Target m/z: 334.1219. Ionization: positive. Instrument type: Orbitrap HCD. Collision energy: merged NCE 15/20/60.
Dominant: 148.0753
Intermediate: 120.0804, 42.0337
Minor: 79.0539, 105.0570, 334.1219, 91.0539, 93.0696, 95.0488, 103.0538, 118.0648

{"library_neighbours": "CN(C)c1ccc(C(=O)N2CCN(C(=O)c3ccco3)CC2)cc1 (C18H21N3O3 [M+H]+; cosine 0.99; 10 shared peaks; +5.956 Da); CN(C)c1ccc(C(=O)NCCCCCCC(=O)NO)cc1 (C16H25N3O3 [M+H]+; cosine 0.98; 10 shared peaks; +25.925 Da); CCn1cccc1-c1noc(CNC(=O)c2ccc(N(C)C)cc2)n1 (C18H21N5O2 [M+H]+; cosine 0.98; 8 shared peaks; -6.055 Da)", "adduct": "[M+H]+", "neutral_mass": "333.1147", "formula": "C16H19N3O3S", "groups": "ester; amide; aniline nitrogen; benzene ring; thiazole", "smiles": "CCOC(=O)c1sc(NC(=O)c2ccc(N(C)C)cc2)nc1C"}
